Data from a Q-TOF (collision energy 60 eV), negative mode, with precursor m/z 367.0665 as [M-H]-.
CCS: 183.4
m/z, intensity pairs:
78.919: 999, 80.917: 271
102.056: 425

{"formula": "C16H21BrN2O3", "smiles": "CC(C(=O)O)N(C)C(=O)C(c1cccc(Br)c1)N1CCCC1"}
